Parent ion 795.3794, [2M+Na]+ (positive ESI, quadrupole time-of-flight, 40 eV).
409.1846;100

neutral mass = 386.1954
formula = C20H26N4O4
fragments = 409.1846 C20H26N4NaO4+
rdbe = 10
